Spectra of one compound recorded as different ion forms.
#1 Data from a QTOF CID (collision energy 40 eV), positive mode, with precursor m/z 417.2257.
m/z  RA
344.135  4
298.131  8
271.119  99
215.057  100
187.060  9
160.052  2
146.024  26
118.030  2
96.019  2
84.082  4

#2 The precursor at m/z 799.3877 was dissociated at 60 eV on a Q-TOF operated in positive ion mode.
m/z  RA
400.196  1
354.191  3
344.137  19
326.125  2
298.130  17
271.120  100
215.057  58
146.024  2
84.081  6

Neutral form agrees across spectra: 399.1919 from 417.2257 as [M+NH4]+; 399.1902 from 799.3877 as [2M+H]+.
{"formula": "C20H25N5O4", "fragments": "from the [2M+H]+ precursor, 298.130 C15H16N5O2+, 271.120 C14H15N4O2+, 215.057 C10H7N4O2+, 84.081 C5H10N+", "smiles": "CC(C)(C)n1cnc(C(=O)Nc2cccc(C(=O)N3CCCCC3C(=O)O)c2)n1", "name": "1-[3-(1-tert-butyl-1H-1,2,4-triazole-3-amido)benzoyl]piperidine-2-carboxylic acid"}
